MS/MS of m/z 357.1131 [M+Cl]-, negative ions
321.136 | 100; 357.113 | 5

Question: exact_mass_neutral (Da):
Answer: 322.1430
Question: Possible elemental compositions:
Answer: C11H23F4N2O2P (+1.2 ppm), C18H18N4O2 (+2.2 ppm), C14H26O6S (-4.1 ppm); 22 CHNOPSFCl formulas within 5 ppm
Question: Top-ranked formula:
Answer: C18H18N4O2
Question: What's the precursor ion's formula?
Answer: C18H18ClN4O2-
Question: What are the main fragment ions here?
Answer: 321.136 C18H17N4O2-
Question: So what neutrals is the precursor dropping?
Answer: ClH (hydrogen chloride) to 321.136
Question: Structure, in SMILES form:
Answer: O=C(NC(CO)Cc1ccccc1)c1cc(-c2ccccn2)n[nH]1
Question: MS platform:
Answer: Orbitrap ID-X
Question: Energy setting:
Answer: 15% (normalized)
